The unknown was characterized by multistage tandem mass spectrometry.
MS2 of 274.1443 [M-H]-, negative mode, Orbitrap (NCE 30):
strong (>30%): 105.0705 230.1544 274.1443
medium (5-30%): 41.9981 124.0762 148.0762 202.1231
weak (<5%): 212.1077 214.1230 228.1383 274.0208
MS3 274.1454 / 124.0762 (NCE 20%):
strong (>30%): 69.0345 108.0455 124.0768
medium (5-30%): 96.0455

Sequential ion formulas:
C16H20NO3-, minus C9H10O2 gives C7H10NO-
1. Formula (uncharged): C16H21NO3
2. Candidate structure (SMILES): c1cc(C)c(C)c(C(=O)N2CCC(CC(=O)O)CC2)c1
